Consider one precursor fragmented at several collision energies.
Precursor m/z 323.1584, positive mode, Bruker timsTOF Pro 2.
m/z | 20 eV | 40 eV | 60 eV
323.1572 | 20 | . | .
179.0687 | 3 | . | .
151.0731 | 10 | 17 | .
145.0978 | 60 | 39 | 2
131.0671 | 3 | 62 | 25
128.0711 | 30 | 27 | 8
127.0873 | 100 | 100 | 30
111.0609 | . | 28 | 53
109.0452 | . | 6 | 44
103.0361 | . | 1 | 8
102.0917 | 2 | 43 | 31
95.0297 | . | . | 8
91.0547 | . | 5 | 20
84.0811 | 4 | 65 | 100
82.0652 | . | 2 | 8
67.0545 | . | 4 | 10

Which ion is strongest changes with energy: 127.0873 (C6H11N2O+) at the low end, 84.0811 (C5H10N+) at the high end.
1. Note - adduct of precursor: [M+H]+
2. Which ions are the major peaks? 151.0731 C7H10F3+, 145.0978 C6H13N2O2+, 131.0671 C7H9F2+, 128.0711 C6H10NO2+, 127.0873 C6H11N2O+, 111.0609 C7H8F+, 109.0452 C7H6F+, 102.0917 C5H12NO+
3. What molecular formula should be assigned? C14H21F3N2O3
4. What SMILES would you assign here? NC(=O)N1CCCC1COC(=O)C1CCCC(C(F)(F)F)C1
